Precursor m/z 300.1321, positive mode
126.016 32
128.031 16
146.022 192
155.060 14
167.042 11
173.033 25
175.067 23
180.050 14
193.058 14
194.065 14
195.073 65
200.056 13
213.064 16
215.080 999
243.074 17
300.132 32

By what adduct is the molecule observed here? [M+H]+. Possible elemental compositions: C9H22N3O6P (+0.7 ppm), C14H16F3N3O (+0.9 ppm), C9H14FN9O2 (-2.1 ppm); 31 CHNOPSFCl formulas within 10 ppm. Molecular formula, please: C14H16F3N3O. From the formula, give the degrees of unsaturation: 7. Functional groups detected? amide; pyridine; pyrrolidine; trifluoromethyl. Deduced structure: FC(F)(F)c1cccc(N2CCCC2C(=O)NC2CC2)n1. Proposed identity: N-cyclopropyl-1-[6-(trifluoromethyl)pyridin-2-yl]pyrrolidine-2-carboxamide. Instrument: Bruker timsTOF Pro 2. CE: stepped 20/40/60 eV. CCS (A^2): 162.6.
